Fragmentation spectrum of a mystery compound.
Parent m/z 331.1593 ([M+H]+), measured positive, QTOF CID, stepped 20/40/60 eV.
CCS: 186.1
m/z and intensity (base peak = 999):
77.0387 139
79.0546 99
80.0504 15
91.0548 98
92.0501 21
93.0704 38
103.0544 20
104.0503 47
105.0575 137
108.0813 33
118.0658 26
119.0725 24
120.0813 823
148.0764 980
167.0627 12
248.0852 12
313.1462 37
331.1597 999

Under [M+H]+, neutral M equals 331.1593 - 1.0073 = 330.1520 Da.
For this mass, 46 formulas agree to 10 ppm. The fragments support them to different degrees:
C17H22N4OS +1.8 ppm, 100%
C14H20F2N4O3 +5.1 ppm, 100%
C19H23ClN2O +6.5 ppm, 100%
C18H23N2O2P +7.0 ppm, 100%
Candidates C17H22N4OS and C14H20F2N4O3 share identical fragment coverage; final call C17H22N4OS (+1.8 ppm, RDBE 9).
Can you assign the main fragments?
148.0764 C9H10NO+, loss of C8H13N3S
120.0813 C8H10N+, loss of C9H13N3OS
105.0575 C7H7N+, loss of C10H16N3OS
104.0503 C7H6N+, loss of C10H17N3OS
91.0548 C7H7+, loss of C10H16N4OS
79.0546 C6H7+, loss of C11H16N4OS
77.0387 C6H5+, loss of C11H18N4OS; phenyl
Rough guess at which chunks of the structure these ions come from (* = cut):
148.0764 *C(=O)c1cccc(N(C)C)c1
120.0813 *c1cccc(N(C)C)c1
79.0546 *c1cccc(*)c1
77.0387 *c1cccc(*)c1
The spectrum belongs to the C17H22N4OS compound CN(C)c1cccc(C(=O)Nc2ncc(C3CCNCC3)s2)c1.
